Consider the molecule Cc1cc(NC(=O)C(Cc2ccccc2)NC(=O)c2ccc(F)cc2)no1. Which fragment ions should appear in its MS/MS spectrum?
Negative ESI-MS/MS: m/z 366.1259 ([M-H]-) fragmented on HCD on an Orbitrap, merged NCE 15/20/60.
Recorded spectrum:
MAJOR (30-100%): m/z 96.019; 97.040; 324.113
MODERATE (5-30%): m/z 41.998; 96.032; 176.038; 177.046; 233.059; 268.076; 366.124
MINOR (0-5%): m/z 82.016; 82.029
